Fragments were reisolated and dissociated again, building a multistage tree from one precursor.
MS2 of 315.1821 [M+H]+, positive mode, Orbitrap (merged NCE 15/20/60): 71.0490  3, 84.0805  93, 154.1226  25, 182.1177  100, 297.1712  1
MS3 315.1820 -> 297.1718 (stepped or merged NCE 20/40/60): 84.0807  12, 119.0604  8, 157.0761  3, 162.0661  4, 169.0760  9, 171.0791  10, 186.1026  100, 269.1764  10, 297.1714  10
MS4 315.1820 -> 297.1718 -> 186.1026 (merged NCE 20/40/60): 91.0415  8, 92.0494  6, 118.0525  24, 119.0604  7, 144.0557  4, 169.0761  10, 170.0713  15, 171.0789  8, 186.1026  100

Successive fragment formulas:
C17H23N4O2+ -(H2O)-> C17H21N4O+ -(C6H9NO)-> C11H12N3+
1. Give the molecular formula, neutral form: C17H22N4O2
2. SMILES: CCCC(=O)N1CCCCC1C(=O)Nc1nc2ccccc2[nH]1
